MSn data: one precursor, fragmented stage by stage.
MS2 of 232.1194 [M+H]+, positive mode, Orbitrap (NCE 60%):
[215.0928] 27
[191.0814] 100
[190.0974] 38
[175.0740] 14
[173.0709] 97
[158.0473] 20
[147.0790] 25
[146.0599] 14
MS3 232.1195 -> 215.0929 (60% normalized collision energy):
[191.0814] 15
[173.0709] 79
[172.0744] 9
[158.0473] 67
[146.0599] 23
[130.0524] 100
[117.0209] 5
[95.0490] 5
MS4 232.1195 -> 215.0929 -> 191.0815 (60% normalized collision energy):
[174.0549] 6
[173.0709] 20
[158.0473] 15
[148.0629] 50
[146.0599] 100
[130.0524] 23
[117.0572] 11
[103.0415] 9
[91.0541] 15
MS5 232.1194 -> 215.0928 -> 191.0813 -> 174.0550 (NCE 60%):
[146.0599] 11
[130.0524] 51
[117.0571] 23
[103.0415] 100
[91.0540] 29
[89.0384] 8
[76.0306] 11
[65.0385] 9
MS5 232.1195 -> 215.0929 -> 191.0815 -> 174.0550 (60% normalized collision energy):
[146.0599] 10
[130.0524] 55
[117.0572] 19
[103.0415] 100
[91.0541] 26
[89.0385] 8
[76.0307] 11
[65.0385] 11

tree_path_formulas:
C11H14N5O+ -(H3N)-> C11H11N4O+
Formula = C11H13N5O
Smiles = COc1ccc2c(C)nc(N=C(N)N)nc2c1
Name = MPO-IN-28
